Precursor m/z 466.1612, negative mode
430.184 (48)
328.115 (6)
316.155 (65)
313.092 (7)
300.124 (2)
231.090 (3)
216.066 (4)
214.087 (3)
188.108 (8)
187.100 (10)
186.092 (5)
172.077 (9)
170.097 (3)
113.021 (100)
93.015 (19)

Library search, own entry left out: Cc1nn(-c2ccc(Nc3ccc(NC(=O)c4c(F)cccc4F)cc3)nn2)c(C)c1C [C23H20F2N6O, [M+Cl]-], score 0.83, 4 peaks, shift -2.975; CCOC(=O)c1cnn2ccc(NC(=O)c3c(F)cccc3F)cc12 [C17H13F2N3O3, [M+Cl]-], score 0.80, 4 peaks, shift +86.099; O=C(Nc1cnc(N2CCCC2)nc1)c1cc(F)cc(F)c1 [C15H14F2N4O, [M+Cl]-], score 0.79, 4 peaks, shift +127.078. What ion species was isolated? [M+Cl]-. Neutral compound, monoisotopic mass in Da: 431.1908. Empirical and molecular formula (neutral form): C24H27F2NO4. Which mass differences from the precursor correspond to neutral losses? ClH (hydrogen chloride) to 430.184. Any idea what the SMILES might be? CC1=C(C(=O)OCC2CCCO2)C(c2ccc(F)c(F)c2)C2=C(CC(C)(C)CC2=O)N1. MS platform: Orbitrap ID-X, MSn scans merged into one pseudo-MS2. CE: NCE 15/20/40/60 merged.
